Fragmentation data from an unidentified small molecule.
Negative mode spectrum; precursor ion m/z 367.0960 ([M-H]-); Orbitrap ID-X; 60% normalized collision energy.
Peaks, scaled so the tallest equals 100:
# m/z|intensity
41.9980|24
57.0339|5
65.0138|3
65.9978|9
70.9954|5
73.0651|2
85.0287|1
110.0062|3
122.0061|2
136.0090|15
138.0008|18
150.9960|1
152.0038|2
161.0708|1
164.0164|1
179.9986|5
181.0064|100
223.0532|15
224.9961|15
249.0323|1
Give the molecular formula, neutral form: C16H20N2O6S
Functional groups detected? carboxylic acid, ester, thiophene, pyrimidine
Structural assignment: Cc1c(C(=O)O)sc2[nH]c(=O)n(C(C)(C)C(=O)OC(C)(C)C)c(=O)c12
